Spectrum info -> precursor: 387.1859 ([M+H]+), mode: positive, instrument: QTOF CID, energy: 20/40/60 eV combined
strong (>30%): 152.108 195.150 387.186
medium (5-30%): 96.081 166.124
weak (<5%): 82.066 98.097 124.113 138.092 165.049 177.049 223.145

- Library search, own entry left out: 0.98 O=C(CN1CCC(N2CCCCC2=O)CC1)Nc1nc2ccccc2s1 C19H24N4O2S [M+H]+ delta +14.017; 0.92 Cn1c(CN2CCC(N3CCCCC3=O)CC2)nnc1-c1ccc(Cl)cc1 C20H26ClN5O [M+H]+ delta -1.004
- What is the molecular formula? C20H26N4O2S
- Proposed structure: Cc1ccc2nc(NC(=O)CN3CCC(N4CCCCC4=O)CC3)sc2c1
